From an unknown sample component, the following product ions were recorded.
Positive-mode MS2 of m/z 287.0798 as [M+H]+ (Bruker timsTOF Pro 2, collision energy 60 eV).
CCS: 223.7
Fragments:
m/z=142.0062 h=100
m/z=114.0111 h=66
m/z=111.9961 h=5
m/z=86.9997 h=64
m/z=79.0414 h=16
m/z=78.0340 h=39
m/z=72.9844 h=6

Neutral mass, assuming [M+H]+: 287.0798 - 1.0073 = 286.0725 Da.
Taking C12H15ClN2O4 from the 45 candidates at 10 ppm (+1.7 ppm error, RDBE 6).
What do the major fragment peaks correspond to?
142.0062 C6H5ClNO+, loss of C6H11NO3
114.0111 C5H5ClN+, loss of C7H11NO4
111.9961 C5H3ClN+, loss of C7H13NO4
79.0414 C5H5N+, loss of C7H11ClNO4
78.0340 C5H4N+, loss of C7H12ClNO4
Formula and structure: C12H15ClN2O4; O=C(c1cc(Cl)cn1C)N1CCOCC1CC(=O)O
